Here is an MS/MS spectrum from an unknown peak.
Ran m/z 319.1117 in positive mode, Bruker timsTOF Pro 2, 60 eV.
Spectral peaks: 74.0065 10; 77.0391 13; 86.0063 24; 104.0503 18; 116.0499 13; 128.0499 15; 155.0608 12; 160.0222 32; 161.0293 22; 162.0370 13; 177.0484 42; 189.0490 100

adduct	[M+H]+
neutral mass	318.1038
fragments	189.0490 C10H9N2S+, 177.0484 C9H9N2S+, 160.0222 C9H6NS+
formula	C16H18N2O3S
smiles	c1cccc(-c2cc(NC(=O)COCC3CCCO3)sn2)c1
name	2-[(oxolan-2-yl)methoxy]-N-(3-phenyl-1,2-thiazol-5-yl)acetamide
